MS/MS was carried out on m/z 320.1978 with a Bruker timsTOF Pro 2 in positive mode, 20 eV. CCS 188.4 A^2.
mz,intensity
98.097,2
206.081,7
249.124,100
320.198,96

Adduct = [M+H]+
Formula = C17H25N3O3
Fragments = 249.124 C13H17N2O3+; 206.081 C11H12NO3+
Neutral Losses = C4H9N (pyrrolidine) to 249.124
Groups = amide; methoxy; tertiary amine; benzene ring; pyrrolidine
Smiles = COC(C)C(=O)Nc1ccc(C(=O)NCCN2CCCC2)cc1
Name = 4-(2-methoxypropanamido)-N-[2-(pyrrolidin-1-yl)ethyl]benzamide
